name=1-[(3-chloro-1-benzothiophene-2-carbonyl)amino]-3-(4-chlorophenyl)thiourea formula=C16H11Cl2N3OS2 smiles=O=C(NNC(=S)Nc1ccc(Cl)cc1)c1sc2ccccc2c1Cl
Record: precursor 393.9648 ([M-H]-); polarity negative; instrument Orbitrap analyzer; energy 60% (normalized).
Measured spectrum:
over 30% | 159.9717, 166.9718
5 to 30% | 151.0060
